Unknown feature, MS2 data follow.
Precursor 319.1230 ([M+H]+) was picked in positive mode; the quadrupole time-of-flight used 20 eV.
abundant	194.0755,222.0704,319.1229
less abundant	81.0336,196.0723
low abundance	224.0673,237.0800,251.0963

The [M+H]+ assignment implies a neutral mass of 319.1230 - 1.0073 = 318.1157 Da.
Formula: C15H18N4O2S, +2.1 ppm, RDBE 9 (one of 59 candidates at 10 ppm).
Fragment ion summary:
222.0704 C10H12N3OS+, loss of C5H7NO
194.0755 C9H12N3S+, loss of C6H7NO2
81.0336 C5H5O+, loss of C10H14N4OS
Identity: 1-(5-cyclopropyl-1,3,4-thiadiazol-2-yl)-N-[(furan-2-yl)methyl]pyrrolidine-2-carboxamide, C15H18N4O2S, structure O=C(NCc1ccco1)C1CCCN1c1nnc(C2CC2)s1.
